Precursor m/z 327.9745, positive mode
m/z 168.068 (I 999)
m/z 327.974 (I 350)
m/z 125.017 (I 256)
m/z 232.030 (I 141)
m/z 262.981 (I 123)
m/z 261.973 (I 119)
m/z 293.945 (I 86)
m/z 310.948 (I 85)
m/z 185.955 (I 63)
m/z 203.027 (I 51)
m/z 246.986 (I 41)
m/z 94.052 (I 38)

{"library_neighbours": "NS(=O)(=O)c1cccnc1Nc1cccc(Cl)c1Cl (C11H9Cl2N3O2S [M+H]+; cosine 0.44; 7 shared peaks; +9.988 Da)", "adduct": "[M+H]+", "formula": "C11H10BrN3O2S", "fragments": "310.948 C11H8BrN2O2S+, 293.945 C11H7BrN2OS+, 246.986 C11H8BrN2+, 232.030 C11H8N2O2S+, 203.027 C10H7N2OS+, 168.068 C11H8N2+, 94.052 C5H6N2+", "smiles": "NS(=O)(=O)c1cnccc1Nc1cccc(Br)c1", "instrument": "Orbitrap ID-X", "collision_energy": "NCE 45"}
